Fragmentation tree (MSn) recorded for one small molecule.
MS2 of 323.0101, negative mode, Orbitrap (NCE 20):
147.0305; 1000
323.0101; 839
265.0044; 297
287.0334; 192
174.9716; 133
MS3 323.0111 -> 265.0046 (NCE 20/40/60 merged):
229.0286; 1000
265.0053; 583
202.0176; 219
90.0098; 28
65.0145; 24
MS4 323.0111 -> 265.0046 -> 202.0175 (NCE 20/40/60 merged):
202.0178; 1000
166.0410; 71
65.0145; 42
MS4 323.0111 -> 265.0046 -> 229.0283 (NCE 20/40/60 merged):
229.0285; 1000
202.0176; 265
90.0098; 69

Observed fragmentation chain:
C13H9Cl2N4O2- -(C2H2O2)-> C11H7Cl2N4- -(ClH)-> C11H6ClN4-
What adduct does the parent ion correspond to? [M-H]-
Anyone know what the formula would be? C13H10Cl2N4O2
Inferred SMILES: Cc1cc(Cl)cc(Cl)c1OCC(=O)Nc1[nH]ncc1C#N
